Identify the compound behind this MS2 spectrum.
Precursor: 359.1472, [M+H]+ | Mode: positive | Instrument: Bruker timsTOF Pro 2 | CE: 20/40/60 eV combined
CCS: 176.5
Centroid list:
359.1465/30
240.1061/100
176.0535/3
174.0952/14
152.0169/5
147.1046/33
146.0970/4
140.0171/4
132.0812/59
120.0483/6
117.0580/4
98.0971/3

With [M+H]+ as the ion type, we get M = 359.1472 - 1.0073 = 358.1399.
Searched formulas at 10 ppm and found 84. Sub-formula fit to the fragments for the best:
C13H19FN6O5 -0.5 ppm, 91%
C9H15F5N10 -0.6 ppm, 94%
C14H20F2N6OS +3.3 ppm, 100%
C16H26N2O3S2 +4.0 ppm, 100%
Coverage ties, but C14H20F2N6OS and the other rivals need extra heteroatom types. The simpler C16H26N2O3S2 is right (+4.0 ppm; RDBE 5).
Key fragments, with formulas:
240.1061 C12H18NO2S+, loss of C4H9NOS
174.0952 C8H16NOS+, loss of C8H11NO2S
152.0169 C7H6NOS+, loss of C9H21NO2S
147.1046 C10H13N+, loss of C6H14NO3S2
146.0970 C10H12N+, loss of C6H15NO3S2
140.0171 C6H6NOS+, loss of C10H21NO2S
120.0483 C4H10NOS+, loss of C12H17NO2S
Compound: CCS(=O)(=O)c1ccccc1NCC(C)(C)N1CCS(=O)CC1; Formula: C16H26N2O3S2
